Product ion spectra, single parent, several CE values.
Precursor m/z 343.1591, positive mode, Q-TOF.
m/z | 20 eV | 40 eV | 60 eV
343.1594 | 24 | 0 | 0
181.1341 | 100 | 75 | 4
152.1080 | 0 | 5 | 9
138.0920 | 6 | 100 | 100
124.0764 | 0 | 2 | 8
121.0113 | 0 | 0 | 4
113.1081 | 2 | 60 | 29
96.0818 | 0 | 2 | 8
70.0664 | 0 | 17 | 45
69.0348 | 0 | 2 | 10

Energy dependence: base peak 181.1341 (C10H17N2O+) at low CE -> 138.0920 (C8H12NO+) at high CE.
- Ion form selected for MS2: [M+H]+
- Key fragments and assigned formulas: 181.1341 C10H17N2O+, 138.0920 C8H12NO+, 113.1081 C6H13N2+, 70.0664 C4H8N+, 69.0348 C4H5O+
- Proposed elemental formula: C18H22N4OS
- Structure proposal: O=C(NC1CCN(Cc2nnc(-c3ccccc3)s2)CC1)C1CC1
